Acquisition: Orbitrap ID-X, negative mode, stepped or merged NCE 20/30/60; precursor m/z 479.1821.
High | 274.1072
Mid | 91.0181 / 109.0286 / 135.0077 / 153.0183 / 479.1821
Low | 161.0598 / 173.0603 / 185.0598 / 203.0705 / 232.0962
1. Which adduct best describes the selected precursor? [M-H]-
2. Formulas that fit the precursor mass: C26H28N2O7 (-0.6 ppm), C10H27F6N10O3P (-3.3 ppm), C25H31F2O5P (+3.5 ppm), C15H31ClF2N6O7 (-3.6 ppm), C20H29F4N4O3P (-4.1 ppm); 149 CHNOPSFCl formulas within 5 ppm
3. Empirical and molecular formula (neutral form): C26H28N2O7
4. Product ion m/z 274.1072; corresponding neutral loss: C11H11NO3
5. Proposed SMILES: CC(=O)N1CCC2(CC1)CC(=O)c1ccc(OCC(=O)NC(Cc3ccccc3)C(=O)O)cc1O2
